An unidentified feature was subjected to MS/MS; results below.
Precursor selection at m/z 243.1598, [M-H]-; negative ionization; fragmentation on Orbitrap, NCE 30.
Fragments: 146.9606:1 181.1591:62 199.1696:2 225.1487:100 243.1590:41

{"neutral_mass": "244.1675", "precursor_ion": "C13H23O4-", "fragments": "225.1487 C13H21O3-; 181.1591 C12H21O-", "neutral_losses": "H2O (water) to 225.1487", "formula": "C13H24O4", "rdbe": "2", "class": "Lipids and lipid-like molecules > Fatty Acyls > Fatty acids and conjugates", "np_class": "Fatty acids > Fatty Acids and Conjugates > Dicarboxylic acids", "groups": "carboxylic acid, long alkyl chain", "smiles": "O=C(O)CCCCCCCCCCCC(=O)O", "name": "Tridecanedioic acid"}
